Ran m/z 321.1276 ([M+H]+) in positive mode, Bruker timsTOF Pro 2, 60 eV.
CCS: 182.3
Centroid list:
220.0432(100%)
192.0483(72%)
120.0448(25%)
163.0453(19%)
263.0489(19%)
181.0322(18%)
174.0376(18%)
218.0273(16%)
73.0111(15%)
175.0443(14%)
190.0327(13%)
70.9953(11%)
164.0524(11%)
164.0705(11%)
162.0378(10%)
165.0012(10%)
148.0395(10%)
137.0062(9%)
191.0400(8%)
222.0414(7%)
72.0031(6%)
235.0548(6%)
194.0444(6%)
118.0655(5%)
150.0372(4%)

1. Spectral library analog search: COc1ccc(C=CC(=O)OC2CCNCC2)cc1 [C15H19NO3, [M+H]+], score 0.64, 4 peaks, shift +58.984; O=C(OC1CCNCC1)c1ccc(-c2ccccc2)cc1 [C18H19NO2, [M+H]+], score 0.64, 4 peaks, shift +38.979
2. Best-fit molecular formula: C16H20N2O3S
3. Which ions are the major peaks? 263.0489 C12H11N2O3S+; 220.0432 C11H10NO2S+; 192.0483 C10H10NOS+
4. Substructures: amide, methoxy, benzene ring, thiazole
5. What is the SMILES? COc1ccc(-c2nc(C)c(C(=O)NC(C)C)s2)cc1OC
